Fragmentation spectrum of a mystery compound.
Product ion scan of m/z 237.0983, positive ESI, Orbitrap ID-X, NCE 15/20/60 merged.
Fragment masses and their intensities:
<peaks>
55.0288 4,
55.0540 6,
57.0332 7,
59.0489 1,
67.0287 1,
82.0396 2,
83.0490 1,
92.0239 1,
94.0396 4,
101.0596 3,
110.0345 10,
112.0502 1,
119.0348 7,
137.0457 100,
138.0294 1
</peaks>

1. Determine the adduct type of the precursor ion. [M+H]+
2. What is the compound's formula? C10H12N4O3
3. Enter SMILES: C1(CO)CCC(n2cnc3c(=O)nc[nH]c32)O1
4. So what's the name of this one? didanosine
